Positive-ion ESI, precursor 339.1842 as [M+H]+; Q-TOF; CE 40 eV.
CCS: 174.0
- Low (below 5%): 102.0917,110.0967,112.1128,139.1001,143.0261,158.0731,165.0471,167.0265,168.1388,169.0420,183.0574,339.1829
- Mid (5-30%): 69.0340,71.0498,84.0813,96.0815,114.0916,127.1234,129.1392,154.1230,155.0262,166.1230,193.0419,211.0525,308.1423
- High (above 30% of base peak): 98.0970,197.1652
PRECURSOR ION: C18H28ClN2O2+
FRAGMENTS: 197.1652 C11H21N2O+; 155.0262 C8H8ClO+; 129.1392 C7H17N2+; 127.1234 C7H15N2+; 98.0970 C6H12N+
FORMULA: C18H27ClN2O2
SMILES: CNCC1CCCN(C(=O)CCCOc2ccc(Cl)c(C)c2)C1
